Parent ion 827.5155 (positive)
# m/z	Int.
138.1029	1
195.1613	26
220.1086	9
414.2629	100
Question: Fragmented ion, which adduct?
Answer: [2M+H]+
Question: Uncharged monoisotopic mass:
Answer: 413.2539
Question: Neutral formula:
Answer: C21H31N7O2
Question: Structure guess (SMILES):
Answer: CCC(NC(=O)Nc1ccc(N2CCOCC2)nc1C)c1nnc2n1CCCCC2
Question: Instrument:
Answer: Bruker timsTOF Pro 2
Question: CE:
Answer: 40 eV
Question: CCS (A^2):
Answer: 284.7
